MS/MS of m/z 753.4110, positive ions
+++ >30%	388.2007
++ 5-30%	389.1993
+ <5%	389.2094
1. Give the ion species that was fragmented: [2M+Na]+
2. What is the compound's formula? C22H27N3O2
3. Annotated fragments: 388.2007 C22H27N3NaO2+
4. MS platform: Bruker timsTOF Pro 2
5. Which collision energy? stepped 20/40/60 eV
6. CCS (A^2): 266.4
